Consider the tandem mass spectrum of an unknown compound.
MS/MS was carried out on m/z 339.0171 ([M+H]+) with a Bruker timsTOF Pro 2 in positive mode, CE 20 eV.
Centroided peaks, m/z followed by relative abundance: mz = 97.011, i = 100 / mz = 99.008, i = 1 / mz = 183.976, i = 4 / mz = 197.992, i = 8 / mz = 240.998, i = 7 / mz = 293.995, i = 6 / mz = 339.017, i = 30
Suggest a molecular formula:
C14H15BrN2OS
Please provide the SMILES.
CN(Cc1ccsc1)C(C(N)=O)c1cccc(Br)c1
